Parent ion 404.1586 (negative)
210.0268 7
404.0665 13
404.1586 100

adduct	[M-H]-
neutral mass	405.1664
candidate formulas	C19H33ClNO2PS (+0.2 ppm), C21H22F3N3O2 (-1.3 ppm), C16H20FN9O3 (-3.5 ppm), C14H29ClFN3O7 (-4.8 ppm); 60 CHNOPSFCl formulas within 5 ppm
formula	C21H22F3N3O2
precursor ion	C21H21F3N3O2-
smiles	FC(F)(F)c1cccc(C(=O)NCC(=O)NC2CCN(Cc3ccccc3)C2)c1
instrument	Orbitrap ID-X
collision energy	20% (normalized)
